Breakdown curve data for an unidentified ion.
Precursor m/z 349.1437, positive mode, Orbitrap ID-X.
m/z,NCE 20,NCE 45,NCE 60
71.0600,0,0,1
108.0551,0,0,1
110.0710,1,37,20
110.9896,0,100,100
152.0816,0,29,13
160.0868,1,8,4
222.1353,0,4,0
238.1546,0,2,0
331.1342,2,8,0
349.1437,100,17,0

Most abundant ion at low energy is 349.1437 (C15H21N6O2S+); at high energy it is 110.9896 (C5H3OS+).
1. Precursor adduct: [M+H]+
2. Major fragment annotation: 110.9896 C5H3OS+
3. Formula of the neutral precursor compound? C15H20N6O2S
4. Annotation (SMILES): c1(C(=O)NCc2nc(N(C)C)nc(N3CCOCC3)n2)ccsc1
